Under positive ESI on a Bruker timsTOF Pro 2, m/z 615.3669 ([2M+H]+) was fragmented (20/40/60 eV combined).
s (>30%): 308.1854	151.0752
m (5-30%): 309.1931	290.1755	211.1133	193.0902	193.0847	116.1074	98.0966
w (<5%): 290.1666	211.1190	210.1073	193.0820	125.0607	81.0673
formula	C17H25NO4
rdbe	6
smiles	COc1ccc(CCC(=O)NC2CCC(O)CC2)cc1OC
